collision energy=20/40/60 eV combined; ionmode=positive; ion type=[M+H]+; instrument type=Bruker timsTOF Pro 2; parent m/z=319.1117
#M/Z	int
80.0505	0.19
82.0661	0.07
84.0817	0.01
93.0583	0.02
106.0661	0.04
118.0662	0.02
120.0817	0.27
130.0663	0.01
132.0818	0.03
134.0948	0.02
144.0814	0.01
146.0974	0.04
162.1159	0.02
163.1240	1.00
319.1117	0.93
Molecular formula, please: C16H18N2O3S
Predicted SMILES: O=S(=O)(c1ccccc1O)N1CCC(c2ccncc2)CC1
